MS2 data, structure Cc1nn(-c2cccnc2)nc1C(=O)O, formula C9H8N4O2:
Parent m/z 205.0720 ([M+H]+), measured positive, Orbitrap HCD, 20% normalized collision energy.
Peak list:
65.038(10)
68.049(4)
68.997(3)
80.049(17) (C5H6N+)
92.049(54)
93.044(31)
108.044(59)
119.060(2)
120.055(39)
126.055(8)
136.039(6)
164.045(100)
205.072(8) (C9H9N4O2+)
